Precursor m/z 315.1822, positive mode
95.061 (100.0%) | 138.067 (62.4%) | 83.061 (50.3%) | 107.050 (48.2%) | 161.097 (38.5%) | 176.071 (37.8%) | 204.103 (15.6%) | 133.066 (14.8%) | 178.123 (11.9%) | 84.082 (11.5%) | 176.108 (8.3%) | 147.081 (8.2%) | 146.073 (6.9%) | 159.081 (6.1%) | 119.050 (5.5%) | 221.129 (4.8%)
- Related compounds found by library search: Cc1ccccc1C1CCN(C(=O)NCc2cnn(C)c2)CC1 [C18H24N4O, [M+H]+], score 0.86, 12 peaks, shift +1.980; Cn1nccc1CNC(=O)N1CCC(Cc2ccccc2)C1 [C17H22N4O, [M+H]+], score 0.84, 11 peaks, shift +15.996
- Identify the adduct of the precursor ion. [M+H]+
- Candidate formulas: C17H22N4O2 (+2.1 ppm), C10H19FN10O (+7.0 ppm), C11H27ClN4O4 (+9.0 ppm); 28 CHNOPSFCl formulas within 10 ppm
- So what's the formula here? C17H22N4O2
- Major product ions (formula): 204.103 C12H14NO2+; 176.071 C10H10NO2+; 161.097 C11H13O+; 138.067 C6H8N3O+; 133.066 C9H9O+; 107.050 C7H7O+; 95.061 C5H7N2+; 83.061 C4H7N2+
- Structure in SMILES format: Cc1n[nH]cc1CNC(=O)N1CCC(c2ccc(O)cc2)CC1
- Instrument: Bruker timsTOF Pro 2
- CE: 40 eV
- CCS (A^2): 172.4
